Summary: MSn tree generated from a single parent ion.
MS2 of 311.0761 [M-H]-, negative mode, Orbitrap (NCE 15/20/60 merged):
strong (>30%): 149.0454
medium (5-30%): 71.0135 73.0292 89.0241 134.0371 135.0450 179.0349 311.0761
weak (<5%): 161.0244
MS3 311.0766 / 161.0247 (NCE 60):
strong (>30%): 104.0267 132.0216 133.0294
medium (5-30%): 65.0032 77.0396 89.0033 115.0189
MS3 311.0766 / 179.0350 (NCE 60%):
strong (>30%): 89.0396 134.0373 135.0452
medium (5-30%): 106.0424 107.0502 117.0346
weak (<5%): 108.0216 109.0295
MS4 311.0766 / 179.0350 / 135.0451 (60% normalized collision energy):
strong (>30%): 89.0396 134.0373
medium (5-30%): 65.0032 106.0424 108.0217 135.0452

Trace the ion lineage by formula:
C14H15O8-, minus C5H10O5 gives C9H5O3-
C14H15O8-, minus C5H8O4 gives C9H7O4-, minus CO2 gives C8H7O2-
Question: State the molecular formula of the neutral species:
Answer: C14H16O8
Question: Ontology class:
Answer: Hydroxycinnamic acids and derivatives
Question: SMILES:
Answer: CC(OC(=O)C=Cc1ccc(O)c(O)c1)(C(=O)O)C(O)CO
Question: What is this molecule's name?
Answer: (2S,3S)-2-[(E)-3-(3,4-dihydroxyphenyl)prop-2-enoyl]oxy-3,4-dihydroxy-2-methylbutanoic acid
